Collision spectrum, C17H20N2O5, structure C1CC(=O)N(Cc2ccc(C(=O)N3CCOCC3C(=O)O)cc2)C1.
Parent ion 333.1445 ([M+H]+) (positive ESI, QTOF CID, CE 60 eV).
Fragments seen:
89.039 100 C7H5+
91.055 34 C7H7+
98.061 24 C5H8NO+
105.034 22 C7H5O+
118.066 11 C8H8N+
132.081 12 C9H10N+
174.092 33 C11H12NO+
202.087 24 C12H12NO2+
